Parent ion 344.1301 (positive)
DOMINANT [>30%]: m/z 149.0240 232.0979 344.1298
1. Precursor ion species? [M+H]+
2. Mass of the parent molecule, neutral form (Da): 343.1220
3. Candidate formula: C19H18FNO4
4. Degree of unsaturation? 11
5. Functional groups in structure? carboxylic acid; amide; benzene ring; piperidine; aryl fluoride
6. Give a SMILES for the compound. O=C(O)c1cccc(C(=O)N2CCC(Oc3ccc(F)cc3)CC2)c1
7. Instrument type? Bruker timsTOF Pro 2
8. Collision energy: 20 eV
9. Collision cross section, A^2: 186.4
